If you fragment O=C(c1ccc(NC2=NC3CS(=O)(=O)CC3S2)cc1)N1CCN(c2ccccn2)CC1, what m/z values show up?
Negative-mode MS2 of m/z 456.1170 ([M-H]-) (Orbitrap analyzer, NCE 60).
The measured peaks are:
Intense	307.1561
Moderate	280.1452 78.9854 63.9620 57.9752
Faint	187.0871 162.1033
